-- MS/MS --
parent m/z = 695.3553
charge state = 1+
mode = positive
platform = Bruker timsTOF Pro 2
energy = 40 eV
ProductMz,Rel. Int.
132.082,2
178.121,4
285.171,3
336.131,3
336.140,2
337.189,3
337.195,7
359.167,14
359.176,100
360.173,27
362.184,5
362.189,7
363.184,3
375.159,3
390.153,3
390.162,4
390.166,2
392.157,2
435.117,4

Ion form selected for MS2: [2M+Na]+. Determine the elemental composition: C21H24N2O2. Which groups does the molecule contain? amide, methoxy, primary amine, benzene ring, pyrrolidine. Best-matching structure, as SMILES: COc1ccccc1C1CCN(C(=O)C2(N)Cc3ccccc3C2)C1.
